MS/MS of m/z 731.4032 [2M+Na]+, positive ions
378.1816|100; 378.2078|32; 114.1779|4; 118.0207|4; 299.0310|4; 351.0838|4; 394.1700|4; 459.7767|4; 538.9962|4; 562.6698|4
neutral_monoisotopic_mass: 354.2056. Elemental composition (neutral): C20H26N4O2. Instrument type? Bruker timsTOF Pro 2. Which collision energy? 20 eV. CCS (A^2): 267.4.
